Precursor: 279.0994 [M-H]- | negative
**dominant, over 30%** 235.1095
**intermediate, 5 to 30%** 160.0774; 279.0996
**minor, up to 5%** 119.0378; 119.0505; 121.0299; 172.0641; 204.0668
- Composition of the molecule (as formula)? C13H16N2O5
- Any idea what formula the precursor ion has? C13H15N2O5-
- Fragment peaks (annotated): 235.1095 C12H15N2O3-; 160.0774 C10H10NO-; 119.0378 C7H5NO-
- Which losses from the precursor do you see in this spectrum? CO2 (carbon dioxide) to 235.1095
- What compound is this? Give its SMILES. O(C)CC(C)(NC(=O)c1ccc(C(=O)O)cc1)C(N)=O
- Which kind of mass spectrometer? Bruker timsTOF Pro 2
- Which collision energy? stepped 20/40/60 eV
- CCS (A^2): 175.2
